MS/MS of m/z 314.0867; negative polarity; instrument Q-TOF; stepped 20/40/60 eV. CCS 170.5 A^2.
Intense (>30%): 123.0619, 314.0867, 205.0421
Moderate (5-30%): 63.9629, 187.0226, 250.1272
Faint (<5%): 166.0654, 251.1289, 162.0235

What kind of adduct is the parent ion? [M-H]-. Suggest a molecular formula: C14H18FNO4S. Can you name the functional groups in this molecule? amide, benzene ring, aryl fluoride. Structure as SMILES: C1CCOC1CNC(=O)CS(=O)(=O)Cc1ccc(F)cc1. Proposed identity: 2-[(4-fluorophenyl)methanesulfonyl]-N-[(oxolan-2-yl)methyl]acetamide.
